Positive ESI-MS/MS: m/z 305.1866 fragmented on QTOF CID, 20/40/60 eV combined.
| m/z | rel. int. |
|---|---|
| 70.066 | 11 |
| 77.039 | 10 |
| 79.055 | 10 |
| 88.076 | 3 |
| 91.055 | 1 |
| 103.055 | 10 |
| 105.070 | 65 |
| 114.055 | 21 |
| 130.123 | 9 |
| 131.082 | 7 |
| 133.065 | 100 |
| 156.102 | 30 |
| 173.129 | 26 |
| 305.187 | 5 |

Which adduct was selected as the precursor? [M+H]+
MONOISOTOPIC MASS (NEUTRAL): 304.1787
Precursor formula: C17H25N2O3+
Annotate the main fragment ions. 173.129 C8H17N2O2+, 156.102 C8H14NO2+, 133.065 C9H9O+, 114.055 C5H8NO2+, 105.070 C8H9+
Substructure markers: 77.039 = phenyl, 70.066 = pyrrolinium (proline/pyrrolidine immonium)
Elemental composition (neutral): C17H24N2O3
Which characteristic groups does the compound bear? urea; benzene ring; pyrrolidine
Structure, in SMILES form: C1C(OC(C)C)CCN1C(=O)NC1CCOc2ccccc21
Title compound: (3R)-N-(3,4-dihydro-2H-1-benzopyran-4-yl)-3-(propan-2-yloxy)pyrrolidine-1-carboxamide
